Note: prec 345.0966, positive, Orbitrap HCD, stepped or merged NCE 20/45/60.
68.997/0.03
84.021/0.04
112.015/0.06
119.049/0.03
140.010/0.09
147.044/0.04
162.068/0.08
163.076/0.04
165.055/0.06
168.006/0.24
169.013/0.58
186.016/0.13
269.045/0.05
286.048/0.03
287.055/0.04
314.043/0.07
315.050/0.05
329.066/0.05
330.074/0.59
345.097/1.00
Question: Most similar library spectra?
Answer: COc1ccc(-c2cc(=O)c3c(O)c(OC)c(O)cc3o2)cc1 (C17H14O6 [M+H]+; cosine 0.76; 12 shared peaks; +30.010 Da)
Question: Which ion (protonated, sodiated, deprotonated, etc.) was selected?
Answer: [M+H]+
Question: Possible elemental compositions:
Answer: C18H16O7 (-0.8 ppm), C12H23ClFN2O2PS (+0.8 ppm), C13H13N8O2P (-1.7 ppm), C13H19F3O5S (-3.5 ppm), C11H18F6O3S (+3.6 ppm); 50 CHNOPSFCl formulas within 5 ppm
Question: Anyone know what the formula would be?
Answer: C18H16O7
Question: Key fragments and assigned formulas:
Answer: 330.074 C17H14O7+, 314.043 C16H10O7+, 165.055 C9H9O3+
Question: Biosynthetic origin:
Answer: Shikimates and Phenylpropanoids; Flavonoids; Flavones
Question: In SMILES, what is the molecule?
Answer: COc1ccc(-c2cc(=O)c3c(O)c(OC)c(O)cc3o2)cc1OC
Question: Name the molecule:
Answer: Eupatilin
